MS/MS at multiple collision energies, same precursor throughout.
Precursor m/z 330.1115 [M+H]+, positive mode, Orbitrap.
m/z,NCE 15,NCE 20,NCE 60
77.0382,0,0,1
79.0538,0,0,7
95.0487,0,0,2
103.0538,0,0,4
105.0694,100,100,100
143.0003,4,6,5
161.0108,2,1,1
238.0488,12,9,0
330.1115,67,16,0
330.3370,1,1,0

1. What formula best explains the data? C16H16ClN5O
2. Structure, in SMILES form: Cc1ccccc1Cn1cc(NC(=O)c2nn(C)cc2Cl)cn1
3. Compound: 4-chloro-1-methyl-N-[1-(2-methylbenzyl)-1H-pyrazol-4-yl]-1H-pyrazole-3-carboxamide
